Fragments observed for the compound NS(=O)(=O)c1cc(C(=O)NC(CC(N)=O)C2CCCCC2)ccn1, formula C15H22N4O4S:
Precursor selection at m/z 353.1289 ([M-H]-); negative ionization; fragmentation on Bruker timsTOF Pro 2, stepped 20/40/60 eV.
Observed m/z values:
> 30 %	157.008 [C5H5N2O2S-],200.014 [C6H6N3O3S-],353.130 [C15H21N4O4S-]
5–30 %	79.982 [H2NO2S-],93.046 [C5H5N2-],211.005,294.093 [C13H16N3O3S-]
≤ 5 %	195.114 [C10H15N2O2-]
